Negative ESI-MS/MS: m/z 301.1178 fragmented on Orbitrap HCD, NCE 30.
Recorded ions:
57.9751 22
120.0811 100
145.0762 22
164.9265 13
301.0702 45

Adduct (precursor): [M-H]-. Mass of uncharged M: 302.1253. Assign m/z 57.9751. CNS-. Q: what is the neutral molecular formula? C17H19FN2S. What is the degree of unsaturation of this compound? 9. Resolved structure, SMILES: Cc1ccc(C)c(NC(=S)NCCc2ccc(F)cc2)c1. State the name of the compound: 1-(2,5-dimethylphenyl)-3-[2-(4-fluorophenyl)ethyl]thiourea.
